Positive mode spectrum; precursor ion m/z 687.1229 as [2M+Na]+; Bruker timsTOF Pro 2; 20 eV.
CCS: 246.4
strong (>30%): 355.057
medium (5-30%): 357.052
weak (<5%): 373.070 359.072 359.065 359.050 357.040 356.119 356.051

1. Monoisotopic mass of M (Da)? 332.0665
2. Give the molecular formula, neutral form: C13H17FN2O3S2
3. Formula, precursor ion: C26H34F2N4NaO6S4+
